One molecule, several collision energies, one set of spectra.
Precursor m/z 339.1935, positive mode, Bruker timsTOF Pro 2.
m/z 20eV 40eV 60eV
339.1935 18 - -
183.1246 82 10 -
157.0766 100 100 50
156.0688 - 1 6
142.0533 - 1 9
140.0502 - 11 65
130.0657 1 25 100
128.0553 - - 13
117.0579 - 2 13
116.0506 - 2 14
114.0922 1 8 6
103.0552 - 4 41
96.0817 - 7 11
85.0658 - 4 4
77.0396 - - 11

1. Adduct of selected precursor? [M+H]+
2. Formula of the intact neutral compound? C18H22N6O
3. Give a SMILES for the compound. OC1(Cn2ccnn2)CCCN(Cc2c[nH]nc2-c2ccccc2)C1
